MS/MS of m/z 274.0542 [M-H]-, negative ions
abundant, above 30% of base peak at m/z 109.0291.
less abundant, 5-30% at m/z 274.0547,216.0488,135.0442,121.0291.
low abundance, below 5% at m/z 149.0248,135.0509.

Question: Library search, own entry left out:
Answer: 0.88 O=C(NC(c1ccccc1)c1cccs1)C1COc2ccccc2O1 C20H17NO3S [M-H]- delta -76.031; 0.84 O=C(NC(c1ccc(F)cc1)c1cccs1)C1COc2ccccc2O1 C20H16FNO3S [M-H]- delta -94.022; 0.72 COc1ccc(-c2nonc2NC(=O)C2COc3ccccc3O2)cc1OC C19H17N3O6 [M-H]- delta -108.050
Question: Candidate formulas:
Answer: C14H13NO3S (-0.5 ppm), C7H19ClN3O2PS (-3.4 ppm), C7H10FN7O2S (+5.1 ppm), C8H15F2NO5S (-8.8 ppm); 36 CHNOPSFCl formulas within 10 ppm
Question: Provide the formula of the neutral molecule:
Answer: C14H13NO3S
Question: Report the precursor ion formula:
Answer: C14H12NO3S-
Question: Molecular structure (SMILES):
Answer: O=C(NCc1cccs1)C1COc2ccccc2O1
Question: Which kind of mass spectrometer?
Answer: Bruker timsTOF Pro 2
Question: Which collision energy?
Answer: 20 eV
Question: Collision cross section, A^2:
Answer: 164.7
